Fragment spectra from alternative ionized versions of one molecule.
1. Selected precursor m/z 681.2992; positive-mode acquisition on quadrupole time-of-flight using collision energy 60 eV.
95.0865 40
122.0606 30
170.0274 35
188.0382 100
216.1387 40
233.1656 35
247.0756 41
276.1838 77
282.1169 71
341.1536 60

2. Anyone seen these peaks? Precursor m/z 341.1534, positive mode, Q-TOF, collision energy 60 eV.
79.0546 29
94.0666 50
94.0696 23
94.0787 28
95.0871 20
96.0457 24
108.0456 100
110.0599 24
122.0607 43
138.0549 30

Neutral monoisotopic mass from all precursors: 340.1460 from 681.2992 as [2M+H]+, 340.1461 from 341.1534 as [M+H]+.
Formula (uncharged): C16H24N2O4S. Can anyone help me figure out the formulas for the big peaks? from the [M+H]+ precursor, 138.0549 C7H8NO2+; 122.0607 C7H8NO+; 108.0456 C6H6NO+; 94.0666 C6H8N+; 79.0546 C6H7+. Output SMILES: CC(=O)N1CC2(C1)C(C(=O)NC1CC3(CCC3)C1)CCS2(=O)=O.
